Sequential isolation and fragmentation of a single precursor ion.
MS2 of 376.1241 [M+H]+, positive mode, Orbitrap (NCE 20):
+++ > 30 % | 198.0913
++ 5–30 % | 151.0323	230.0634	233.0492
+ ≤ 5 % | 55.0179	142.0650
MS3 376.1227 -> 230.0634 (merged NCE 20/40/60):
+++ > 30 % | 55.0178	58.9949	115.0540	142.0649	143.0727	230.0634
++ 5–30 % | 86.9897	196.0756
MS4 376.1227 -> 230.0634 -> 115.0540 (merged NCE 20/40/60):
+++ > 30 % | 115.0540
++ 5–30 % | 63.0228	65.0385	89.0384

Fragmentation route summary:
C20H18N5OS+ -(C7H6N4)-> C13H12NOS+
FORMULA: C20H17N5OS
SMILES: O=C(CCSc1nnnn1-c1ccccc1)Nc1cccc2ccccc12
